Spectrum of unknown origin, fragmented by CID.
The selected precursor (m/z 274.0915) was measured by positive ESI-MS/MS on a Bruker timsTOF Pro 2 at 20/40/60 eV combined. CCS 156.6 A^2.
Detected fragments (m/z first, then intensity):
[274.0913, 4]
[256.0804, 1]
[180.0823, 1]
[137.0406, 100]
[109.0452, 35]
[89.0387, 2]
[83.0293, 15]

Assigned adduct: [M+H]+. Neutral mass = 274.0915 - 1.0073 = 273.0842 Da.
26 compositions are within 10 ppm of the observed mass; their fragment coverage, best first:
C10H10F3N5O +1.8 ppm, 100%
C12H16FNO3S +2.7 ppm, 100%
C6H17FN5O2PS +6.5 ppm, 100%
C12H14ClF2N3 -0.8 ppm, 99%
C10H13F2N5S -6.4 ppm, 99%
Explained-intensity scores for C12H16FNO3S and C10H10F3N5O are indistinguishable; the molecular formula is C12H16FNO3S (+2.7 ppm, RDBE 5).
MS2 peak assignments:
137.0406 C8H6FO+, loss of C4H11NO2S
109.0452 C7H6F+, loss of C5H11NO3S; fluorobenzyl
Substructure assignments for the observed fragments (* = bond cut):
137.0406 *C(=O)c1cc(C)ccc1F
109.0452 *c1cc(C)ccc1F
The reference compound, CCS(=O)(=O)CCNC(=O)c1cc(C)ccc1F, has the formula C12H16FNO3S.
